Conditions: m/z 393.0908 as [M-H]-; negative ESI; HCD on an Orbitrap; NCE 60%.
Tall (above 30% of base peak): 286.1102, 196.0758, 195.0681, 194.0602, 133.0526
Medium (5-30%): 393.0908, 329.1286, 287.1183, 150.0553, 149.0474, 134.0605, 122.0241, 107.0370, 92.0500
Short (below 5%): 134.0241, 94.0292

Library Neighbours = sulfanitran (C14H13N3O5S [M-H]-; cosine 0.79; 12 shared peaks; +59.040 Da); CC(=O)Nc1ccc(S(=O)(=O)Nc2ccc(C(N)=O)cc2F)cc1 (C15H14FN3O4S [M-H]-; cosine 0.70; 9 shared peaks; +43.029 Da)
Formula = C21H18N2O4S
Smiles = c1cc(S(=O)(=O)Nc2ccc(C(=O)c3ccccc3)cc2)ccc1NC(C)=O
